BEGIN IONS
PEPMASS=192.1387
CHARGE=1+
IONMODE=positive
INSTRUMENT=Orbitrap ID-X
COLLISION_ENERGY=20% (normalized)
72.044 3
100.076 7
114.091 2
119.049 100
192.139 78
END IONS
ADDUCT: [M+H]+
FORMULA: C12H17NO
CLASS: Benzene and substituted derivatives / Toluenes
SMILES: CCN(CC)C(=O)c1cccc(C)c1
NAME: Diethyltoluamide
